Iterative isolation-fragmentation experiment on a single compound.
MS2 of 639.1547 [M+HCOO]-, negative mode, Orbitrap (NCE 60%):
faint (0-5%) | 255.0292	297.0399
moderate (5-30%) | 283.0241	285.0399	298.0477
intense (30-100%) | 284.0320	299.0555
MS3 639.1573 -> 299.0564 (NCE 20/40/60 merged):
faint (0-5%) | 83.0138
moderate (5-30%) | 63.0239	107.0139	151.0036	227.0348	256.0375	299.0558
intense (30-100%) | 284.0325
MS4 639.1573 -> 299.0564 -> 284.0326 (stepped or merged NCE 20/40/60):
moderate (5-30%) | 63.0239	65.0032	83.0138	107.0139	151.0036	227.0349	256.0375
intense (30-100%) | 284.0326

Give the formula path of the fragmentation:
C28H31O17- -(C12H20O11)-> C16H11O6- -(CH3)-> C15H8O6-
1. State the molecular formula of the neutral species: C27H30O15
2. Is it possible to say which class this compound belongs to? Flavonoids
3. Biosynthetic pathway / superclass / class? Shikimates and Phenylpropanoids / Flavonoids
4. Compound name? 3'-Methoxyapiin
5. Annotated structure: COc1cc(-c2cc(=O)c3c(O)cc(OC4OC(CO)C(O)C(O)C4OC4OCC(O)(CO)C4O)cc3o2)ccc1O
6. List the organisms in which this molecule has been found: Apium graveolens
